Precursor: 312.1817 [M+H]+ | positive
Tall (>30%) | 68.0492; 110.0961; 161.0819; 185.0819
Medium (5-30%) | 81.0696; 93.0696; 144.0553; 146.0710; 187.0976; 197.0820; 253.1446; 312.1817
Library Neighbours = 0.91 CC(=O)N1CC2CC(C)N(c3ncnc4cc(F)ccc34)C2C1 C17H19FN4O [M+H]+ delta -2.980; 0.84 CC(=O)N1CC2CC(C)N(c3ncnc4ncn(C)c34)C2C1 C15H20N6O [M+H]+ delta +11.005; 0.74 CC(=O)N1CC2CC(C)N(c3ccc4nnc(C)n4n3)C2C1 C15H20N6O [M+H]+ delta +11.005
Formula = C17H21N5O
Smiles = CC(=O)N1CC2CC(C)N(c3nc(C)nc4cnccc34)C2C1
Name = 1-(2-methyl-1-{2-methylpyrido[3,4-d]pyrimidin-4-yl}-octahydropyrrolo[2,3-c]pyrrol-5-yl)ethan-1-one
Instrument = Orbitrap ID-X
Collision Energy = NCE 60
